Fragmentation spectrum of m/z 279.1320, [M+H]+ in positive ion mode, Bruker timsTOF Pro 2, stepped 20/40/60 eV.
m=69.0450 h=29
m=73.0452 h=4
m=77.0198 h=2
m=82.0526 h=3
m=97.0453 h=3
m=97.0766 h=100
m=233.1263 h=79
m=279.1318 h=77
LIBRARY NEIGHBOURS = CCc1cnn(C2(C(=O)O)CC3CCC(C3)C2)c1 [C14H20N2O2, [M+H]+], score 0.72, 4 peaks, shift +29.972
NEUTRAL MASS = 278.1242
CANDIDATE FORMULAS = C13H21F2O2P (0.0 ppm), C12H17F3N2O2 (+1.8 ppm), C14H24ClFS (-8.6 ppm); 17 CHNOPSFCl formulas within 10 ppm
FORMULA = C12H17F3N2O2
FRAGMENTS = 233.1263 C11H16F3N2+; 97.0766 C5H9N2+; 69.0450 C3H5N2+
NEUTRAL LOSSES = CH2O2 (formic acid (or H2O + CO)) to 233.1263
SMILES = CC(CCCC(F)(F)F)(C(=O)O)n1cc(CC)cn1
